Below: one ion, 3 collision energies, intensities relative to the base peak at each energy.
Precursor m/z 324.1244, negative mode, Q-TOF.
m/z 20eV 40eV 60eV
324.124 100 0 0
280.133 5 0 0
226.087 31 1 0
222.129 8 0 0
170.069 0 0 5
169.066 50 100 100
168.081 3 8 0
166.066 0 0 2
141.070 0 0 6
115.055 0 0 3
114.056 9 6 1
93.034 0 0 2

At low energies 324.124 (C19H18NO4-) dominates the spectrum; 169.066 (C12H9O-) does so at high energies.
{"adduct": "[M-H]-", "fragments": "226.087 C14H12NO2-, 169.066 C12H9O-", "formula": "C19H19NO4", "smiles": "O=C(O)C1CCN(C(=O)COc2ccccc2-c2ccccc2)C1"}
